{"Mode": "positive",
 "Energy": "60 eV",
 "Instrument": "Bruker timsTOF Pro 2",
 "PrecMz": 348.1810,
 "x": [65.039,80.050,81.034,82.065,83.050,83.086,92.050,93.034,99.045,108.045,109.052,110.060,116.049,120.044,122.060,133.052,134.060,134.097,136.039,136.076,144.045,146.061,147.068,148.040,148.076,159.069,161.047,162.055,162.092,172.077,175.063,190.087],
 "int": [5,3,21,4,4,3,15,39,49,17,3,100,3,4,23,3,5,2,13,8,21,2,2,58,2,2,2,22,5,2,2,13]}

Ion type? [M+H]+. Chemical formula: C19H25NO5. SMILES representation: O(c1cccc(NC(=O)C2(C(=O)O)CCOCC2)c1)C1CCCCC1.
